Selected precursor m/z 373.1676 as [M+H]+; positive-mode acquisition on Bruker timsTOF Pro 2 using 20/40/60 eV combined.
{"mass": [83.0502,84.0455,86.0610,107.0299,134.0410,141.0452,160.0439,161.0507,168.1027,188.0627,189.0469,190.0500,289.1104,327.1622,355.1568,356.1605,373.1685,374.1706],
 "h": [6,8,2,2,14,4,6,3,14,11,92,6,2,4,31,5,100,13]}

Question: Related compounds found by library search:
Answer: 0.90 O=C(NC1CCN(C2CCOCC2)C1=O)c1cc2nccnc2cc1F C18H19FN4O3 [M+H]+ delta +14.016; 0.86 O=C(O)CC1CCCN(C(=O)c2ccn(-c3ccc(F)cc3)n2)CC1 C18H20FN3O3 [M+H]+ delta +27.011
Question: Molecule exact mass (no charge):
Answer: 372.1598
Question: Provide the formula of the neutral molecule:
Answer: C19H21FN4O3
Question: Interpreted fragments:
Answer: 355.1568 C19H20FN4O2+, 327.1622 C18H20FN4O+, 189.0469 C10H6FN2O+, 188.0627 C10H7FN3+, 160.0439 C9H5FN2+, 141.0452 C9H5N2+, 84.0455 C4H6NO+, 83.0502 C5H7O+
Question: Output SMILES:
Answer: O=C(NC1CCN(C2CCOCC2)C1=O)c1ccn(-c2ccccc2F)n1
